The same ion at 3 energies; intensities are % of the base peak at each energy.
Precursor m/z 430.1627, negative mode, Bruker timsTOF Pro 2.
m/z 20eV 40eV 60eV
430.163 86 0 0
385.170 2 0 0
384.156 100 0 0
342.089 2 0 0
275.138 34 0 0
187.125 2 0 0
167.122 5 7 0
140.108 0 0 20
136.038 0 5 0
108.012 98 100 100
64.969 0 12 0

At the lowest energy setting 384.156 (C15H25F3N3O3S-) is the base peak; at the highest, 108.012 (C2H6NO2S-) is.
Q: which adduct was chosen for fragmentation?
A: [M+HCOO]-
Q: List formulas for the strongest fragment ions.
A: 384.156 C15H25F3N3O3S-, 275.138 C13H18F3N2O-, 140.108 C8H14NO-, 108.012 C2H6NO2S-, 64.969 HO2S-
Q: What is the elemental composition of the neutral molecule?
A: C15H26F3N3O3S
Q: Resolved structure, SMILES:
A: CN(C)S(=O)(=O)C1CN(C(=O)NCC2CC(C)(C)C2)CC1C(F)(F)F
Q: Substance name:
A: (3S,4S)-N-[(3,3-dimethylcyclobutyl)methyl]-3-(dimethylsulfamoyl)-4-(trifluoromethyl)pyrrolidine-1-carboxamide
